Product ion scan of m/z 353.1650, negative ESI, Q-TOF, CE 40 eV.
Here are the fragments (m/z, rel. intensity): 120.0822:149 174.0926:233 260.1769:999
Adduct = [M-H]-
Fragments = 260.1769 C15H22N3O-; 174.0926 C11H12NO-; 120.0822 C8H10N-
Formula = C16H26N4O3S
Groups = amide; tertiary amine; sulfonamide; benzene ring; piperazine
Smiles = CCc1ccc(NC(=O)C(C)N2CCN(S(=O)(=O)NC)CC2)cc1
